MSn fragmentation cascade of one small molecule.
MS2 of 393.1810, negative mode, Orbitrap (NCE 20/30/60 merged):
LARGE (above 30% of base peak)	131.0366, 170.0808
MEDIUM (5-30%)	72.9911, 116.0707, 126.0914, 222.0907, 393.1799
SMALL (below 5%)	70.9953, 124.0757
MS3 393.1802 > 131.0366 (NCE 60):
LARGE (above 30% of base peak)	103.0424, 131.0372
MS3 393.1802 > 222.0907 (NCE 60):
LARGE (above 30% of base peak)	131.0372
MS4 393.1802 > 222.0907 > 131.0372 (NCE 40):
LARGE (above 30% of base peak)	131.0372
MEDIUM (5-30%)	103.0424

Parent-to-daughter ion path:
C23H25N2O4- -(C8H13NO3)-> C15H12NO- -(C7H7)-> C8H5NO-
Adduct: [M-H]-. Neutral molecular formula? C23H26N2O4. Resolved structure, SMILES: c1cc2cc(OCc3ccccc3)ccc2n1CCC(=O)NC(C(=O)O)C(C)C.
